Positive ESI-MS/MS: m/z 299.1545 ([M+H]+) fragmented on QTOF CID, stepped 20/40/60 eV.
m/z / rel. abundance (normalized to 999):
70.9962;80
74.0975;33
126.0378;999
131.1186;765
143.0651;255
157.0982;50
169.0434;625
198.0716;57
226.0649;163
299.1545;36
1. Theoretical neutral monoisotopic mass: 298.1463
2. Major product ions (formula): 226.0649 C9H12N3O2S+, 198.0716 C8H12N3OS+, 169.0434 C7H9N2OS+, 157.0982 C7H13N2O2+, 143.0651 C6H11N2S+, 131.1186 C6H15N2O+, 126.0378 C6H8NS+, 74.0975 C4H12N+
3. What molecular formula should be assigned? C13H22N4O2S
4. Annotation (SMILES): CCc1nc(CNC(=O)NCC(=O)NCC(C)C)cs1
